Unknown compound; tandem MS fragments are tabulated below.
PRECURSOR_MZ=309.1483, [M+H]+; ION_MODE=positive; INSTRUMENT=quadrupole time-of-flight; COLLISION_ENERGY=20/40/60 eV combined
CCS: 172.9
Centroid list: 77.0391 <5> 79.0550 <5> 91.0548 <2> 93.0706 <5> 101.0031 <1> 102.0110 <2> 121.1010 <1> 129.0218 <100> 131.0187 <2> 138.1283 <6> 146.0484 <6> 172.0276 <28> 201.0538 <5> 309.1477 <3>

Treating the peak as [M+H]+ leaves a neutral of 309.1483 - 1.0073 = 308.1410 Da.
36 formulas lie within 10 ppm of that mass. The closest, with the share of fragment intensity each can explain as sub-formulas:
C10H18F2N6O3 +0.6 ppm, 100%
C11H22FN4O3P -1.1 ppm, 100%
C15H21ClN4O +2.1 ppm, 99%
C14H21N4O2P +2.6 ppm, 99%
C13H20N6OS -2.9 ppm, 99%
No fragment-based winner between C15H21ClN4O and C10H18F2N6O3; C15H21ClN4O is assigned (+2.1 ppm, RDBE 7).
The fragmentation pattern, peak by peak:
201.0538 C7H10ClN4O+, loss of C8H12
172.0276 C6H7ClN3O+, loss of C9H15N
146.0484 C5H9ClN3+, loss of C10H13NO
138.1283 C9H16N+, loss of C6H6ClN3O
129.0218 C5H6ClN2+, loss of C10H16N2O
93.0706 C7H9+, loss of C8H13ClN4O
79.0550 C6H7+, loss of C9H15ClN4O
77.0391 C6H5+, loss of C9H17ClN4O
Observed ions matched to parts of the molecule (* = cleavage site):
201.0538 *CN(*)C(=O)NCc1nn(C)cc1Cl
172.0276 *C(=O)NCc1nn(C)cc1Cl
146.0484 *NCc1nn(C)cc1Cl
138.1283 *N1CC(C2CC2)C1C1CC1
All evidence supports C15H21ClN4O with the connectivity n1(C)cc(Cl)c(CNC(=O)N2CC(C3CC3)C2C2CC2)n1.
